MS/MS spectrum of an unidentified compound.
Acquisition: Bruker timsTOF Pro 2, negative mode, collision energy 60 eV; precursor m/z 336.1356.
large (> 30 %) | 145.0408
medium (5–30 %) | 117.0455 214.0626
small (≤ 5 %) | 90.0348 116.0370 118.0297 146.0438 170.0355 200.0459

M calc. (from [M-H]-): 336.1356 + 1.0073 = 337.1429 Da
Even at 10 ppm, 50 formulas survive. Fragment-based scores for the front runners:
C19H19N3O3 +0.7 ppm, 97%
C12H19N9OS -1.3 ppm, 97%
C16H20FN3O4 -2.7 ppm, 97%
C13H20N7O2P +3.8 ppm, 100%
C12H16FN9O2 +5.3 ppm, 100%
Rather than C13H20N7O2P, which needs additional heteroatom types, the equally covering C19H19N3O3 is selected (+0.7 ppm, RDBE 12).
Major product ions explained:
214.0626 C11H8N3O2-, loss of C8H10O
145.0408 C8H5N2O-, loss of C11H13NO2
117.0455 C7H5N2-, loss of C12H13NO3
Substructure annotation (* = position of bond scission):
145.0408 *c1n[nH]c2ccccc2c1=O
Formula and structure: C19H19N3O3; Cc1cccc(CC(CO)NC(=O)c2n[nH]c3ccccc3c2=O)c1
